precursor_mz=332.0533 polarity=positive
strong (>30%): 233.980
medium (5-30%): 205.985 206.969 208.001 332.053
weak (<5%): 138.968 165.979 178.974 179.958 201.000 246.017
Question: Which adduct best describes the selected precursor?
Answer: [M+H]+
Question: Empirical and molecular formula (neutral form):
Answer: C15H13N3O2S2
Question: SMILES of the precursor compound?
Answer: C=CC1OCCC1C(=O)Nc1nc2ccc3scnc3c2s1
Question: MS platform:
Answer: Bruker timsTOF Pro 2
Question: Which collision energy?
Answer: 20/40/60 eV combined
Question: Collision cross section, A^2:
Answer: 248.6
